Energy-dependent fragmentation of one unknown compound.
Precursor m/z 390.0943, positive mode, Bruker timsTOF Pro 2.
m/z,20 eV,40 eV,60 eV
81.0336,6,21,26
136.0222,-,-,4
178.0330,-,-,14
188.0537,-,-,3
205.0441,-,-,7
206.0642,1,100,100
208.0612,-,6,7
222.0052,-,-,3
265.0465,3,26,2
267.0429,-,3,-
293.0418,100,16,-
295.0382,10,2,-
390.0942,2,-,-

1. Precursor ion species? [M+H]+
2. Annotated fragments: 293.0418 C13H13N2O2S2+; 265.0465 C12H13N2OS2+; 81.0336 C5H5O+
3. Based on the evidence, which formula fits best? C18H19N3O3S2
4. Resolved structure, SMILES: CC(Sc1nc2sc3c(c2c(=O)[nH]1)CCCC3)C(=O)NCc1ccco1
